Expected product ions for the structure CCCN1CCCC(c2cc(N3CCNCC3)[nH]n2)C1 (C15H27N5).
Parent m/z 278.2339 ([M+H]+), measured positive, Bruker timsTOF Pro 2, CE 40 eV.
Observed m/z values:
Intense: [112.1128]
Moderate: [176.1190, 276.2183, 278.2340, 219.1611, 122.0726, 205.1456, 164.1185, 207.1609]
Faint: [86.0976, 162.1028, 191.1300, 165.1137, 167.1298, 148.0864, 110.0971]
CCS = 177.4
